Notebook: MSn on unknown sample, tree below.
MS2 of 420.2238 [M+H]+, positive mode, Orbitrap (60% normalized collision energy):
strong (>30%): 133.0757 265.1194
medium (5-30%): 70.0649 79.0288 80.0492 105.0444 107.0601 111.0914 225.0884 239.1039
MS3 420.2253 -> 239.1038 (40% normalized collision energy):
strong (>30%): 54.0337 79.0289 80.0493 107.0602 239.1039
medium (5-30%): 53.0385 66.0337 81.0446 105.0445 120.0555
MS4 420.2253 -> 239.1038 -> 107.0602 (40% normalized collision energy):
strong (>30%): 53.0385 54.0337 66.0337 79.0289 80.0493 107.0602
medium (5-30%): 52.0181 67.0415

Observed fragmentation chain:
C21H26N9O+ -(C9H15N3O)-> C12H11N6+ -(C6H4N4)-> C6H7N2+
formula: C21H25N9O
smiles: CC(C)c1noc(CN2CCCN(c3ccc4nnc(-c5cccnc5)n4n3)CC2)n1
